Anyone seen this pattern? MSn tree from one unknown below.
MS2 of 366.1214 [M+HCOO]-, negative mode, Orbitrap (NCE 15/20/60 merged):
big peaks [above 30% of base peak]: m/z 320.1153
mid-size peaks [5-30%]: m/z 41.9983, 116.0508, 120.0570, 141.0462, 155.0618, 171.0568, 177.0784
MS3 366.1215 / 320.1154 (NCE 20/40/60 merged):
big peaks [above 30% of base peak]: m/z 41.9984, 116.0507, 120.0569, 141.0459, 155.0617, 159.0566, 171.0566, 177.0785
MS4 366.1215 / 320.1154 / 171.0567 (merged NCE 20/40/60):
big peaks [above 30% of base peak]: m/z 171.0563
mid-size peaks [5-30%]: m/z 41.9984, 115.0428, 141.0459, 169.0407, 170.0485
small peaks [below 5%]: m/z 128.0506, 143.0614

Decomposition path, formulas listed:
C18H16N5O4-, minus CH2O2 gives C17H14N5O2-, minus C7H7N3O gives C10H7N2O-
{"formula": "C17H15N5O2", "smiles": "o1nc(-c2cccn2C)nc1CNC(=O)c1ccc2[nH]ccc2c1"}
